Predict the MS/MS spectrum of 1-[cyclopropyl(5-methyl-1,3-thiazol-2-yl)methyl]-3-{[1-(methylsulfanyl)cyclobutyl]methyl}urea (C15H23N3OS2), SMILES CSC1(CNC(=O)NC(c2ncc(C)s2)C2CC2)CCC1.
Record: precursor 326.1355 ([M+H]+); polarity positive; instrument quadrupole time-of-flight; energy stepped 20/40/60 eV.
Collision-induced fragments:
s > 30 %: 152.0534
m 5–30 %: 112.0219; 137.0296; 150.0375; 195.0590
w ≤ 5 %: 169.0798
